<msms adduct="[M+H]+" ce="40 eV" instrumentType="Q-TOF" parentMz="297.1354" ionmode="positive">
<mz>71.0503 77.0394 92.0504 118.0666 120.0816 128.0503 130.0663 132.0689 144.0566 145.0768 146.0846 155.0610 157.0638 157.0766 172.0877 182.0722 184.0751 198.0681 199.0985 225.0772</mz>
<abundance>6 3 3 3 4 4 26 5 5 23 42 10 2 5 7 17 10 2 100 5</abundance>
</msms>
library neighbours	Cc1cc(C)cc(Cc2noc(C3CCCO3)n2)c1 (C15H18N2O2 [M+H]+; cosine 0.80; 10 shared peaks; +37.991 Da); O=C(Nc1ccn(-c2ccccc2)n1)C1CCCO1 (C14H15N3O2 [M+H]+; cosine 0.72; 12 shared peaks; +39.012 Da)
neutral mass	296.1273
formula	C16H16N4O2
smiles	Cc1c(C#N)nn(-c2ccccc2)c1NC(=O)C1CCCO1
name	N-(3-cyano-4-methyl-1-phenyl-1H-pyrazol-5-yl)oxolane-2-carboxamide
